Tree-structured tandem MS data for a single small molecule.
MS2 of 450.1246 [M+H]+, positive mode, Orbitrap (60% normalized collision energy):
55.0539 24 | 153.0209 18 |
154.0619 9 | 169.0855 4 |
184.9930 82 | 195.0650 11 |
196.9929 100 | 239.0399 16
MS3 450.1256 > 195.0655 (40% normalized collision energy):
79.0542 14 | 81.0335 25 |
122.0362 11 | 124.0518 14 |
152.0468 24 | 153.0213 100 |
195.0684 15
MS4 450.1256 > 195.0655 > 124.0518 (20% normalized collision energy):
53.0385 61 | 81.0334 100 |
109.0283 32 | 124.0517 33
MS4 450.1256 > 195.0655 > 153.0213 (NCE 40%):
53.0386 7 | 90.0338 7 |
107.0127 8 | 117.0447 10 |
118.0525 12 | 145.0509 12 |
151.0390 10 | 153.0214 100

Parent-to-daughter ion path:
C21H25ClN3O4S+ -(C11H14ClN3S)-> C10H11O4+ -(C3H3O2)-> C7H8O2+
FORMULA: C21H24ClN3O4S
SMILES: COc1cc(C(=O)NC(=S)Nc2cccc(Cl)c2N2CCCC2)cc(OC)c1OC
